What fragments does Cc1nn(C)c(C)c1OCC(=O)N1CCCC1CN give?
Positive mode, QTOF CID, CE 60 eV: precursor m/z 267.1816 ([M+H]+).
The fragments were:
mz=68.0505; i=4 | mz=70.0661; i=100 | mz=82.0660; i=16 | mz=84.0813; i=24 | mz=94.0655; i=2 | mz=97.0772; i=2 | mz=98.0607; i=9 | mz=112.0767; i=3 | mz=123.0942; i=3 | mz=127.0878; i=4 | mz=137.0719; i=3 | mz=139.0880; i=4
Ion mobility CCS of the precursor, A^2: 166.2
